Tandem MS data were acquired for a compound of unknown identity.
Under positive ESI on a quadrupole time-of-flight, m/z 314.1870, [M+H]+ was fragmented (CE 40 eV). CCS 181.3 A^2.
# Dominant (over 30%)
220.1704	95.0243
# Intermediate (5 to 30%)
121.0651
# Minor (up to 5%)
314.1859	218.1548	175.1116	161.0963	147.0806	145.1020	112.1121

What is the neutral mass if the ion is [M+H]+? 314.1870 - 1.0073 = 313.1797 Da.
Formula: C18H23N3O2, +2.2 ppm, RDBE 9 (one of 25 candidates at 10 ppm).
Going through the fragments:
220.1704 C14H22NO+, loss of C4H2N2O
147.0806 C10H11O+, loss of C8H13N3O
121.0651 C8H9O+, loss of C10H15N3O; methoxybenzyl
95.0243 C4H3N2O+, loss of C14H21NO
Matched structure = 4-[2-(4-methoxyphenyl)ethyl]-1-(1H-pyrazole-3-carbonyl)piperidine, C18H23N3O2, C(Cc1ccc(OC)cc1)C1CCN(C(=O)c2cc[nH]n2)CC1
